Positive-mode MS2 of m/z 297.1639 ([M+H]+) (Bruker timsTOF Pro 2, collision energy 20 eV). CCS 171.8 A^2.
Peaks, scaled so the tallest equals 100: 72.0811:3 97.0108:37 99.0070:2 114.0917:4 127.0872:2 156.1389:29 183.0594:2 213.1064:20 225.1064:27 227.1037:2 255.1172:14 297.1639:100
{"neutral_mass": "296.1558", "precursor_ion": "C15H25N2O2S+", "fragments": "255.1172 C12H19N2O2S+; 225.1064 C11H17N2OS+; 213.1064 C10H17N2OS+; 156.1389 C9H18NO+; 114.0917 C6H12NO+; 97.0108 C5H5S+; 72.0811 C4H10N+", "neutral_losses": "C3H6 (propene) to 255.1172", "formula": "C15H24N2O2S", "rdbe": "5", "groups": "amide, tertiary amine, thiophene", "smiles": "CC(C)N(CC(=O)NCc1cccs1)C1CCOCC1"}
